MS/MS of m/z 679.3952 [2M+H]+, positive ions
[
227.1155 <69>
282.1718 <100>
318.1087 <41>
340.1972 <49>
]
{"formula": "C20H25N3O2", "instrument": "Bruker timsTOF Pro 2", "collision_energy": "40 eV", "ccs": "246.6"}
